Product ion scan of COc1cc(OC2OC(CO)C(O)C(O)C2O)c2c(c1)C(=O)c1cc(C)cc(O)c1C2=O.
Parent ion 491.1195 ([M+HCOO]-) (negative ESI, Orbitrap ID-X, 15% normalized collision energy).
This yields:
113.024;2% (C5H5O3-) | 283.060;100% (C16H11O5-) | 297.076;2% (C17H13O5-) | 325.070;9% (C18H13O6-)
